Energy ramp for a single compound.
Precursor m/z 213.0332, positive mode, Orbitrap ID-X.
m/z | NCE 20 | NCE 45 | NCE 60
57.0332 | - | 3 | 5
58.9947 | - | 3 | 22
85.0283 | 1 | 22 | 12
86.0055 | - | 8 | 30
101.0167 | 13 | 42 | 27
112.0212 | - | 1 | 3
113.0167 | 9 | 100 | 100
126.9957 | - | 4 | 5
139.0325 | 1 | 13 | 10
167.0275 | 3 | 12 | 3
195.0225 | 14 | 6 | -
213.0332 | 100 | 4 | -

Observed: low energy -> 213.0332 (C8H9N2O3S+) base peak; high energy -> 113.0167 (C4H5N2S+) base peak.
ADDUCT	[M+H]+
FRAGMENTS	195.0225 C8H7N2O2S+; 167.0275 C7H7N2OS+; 139.0325 C6H7N2S+; 113.0167 C4H5N2S+; 101.0167 C3H5N2S+; 86.0055 C3H4NS+; 85.0283 C4H5O2+
FORMULA	C8H8N2O3S
SMILES	O=C(O)C1CC(=O)N(c2nccs2)C1
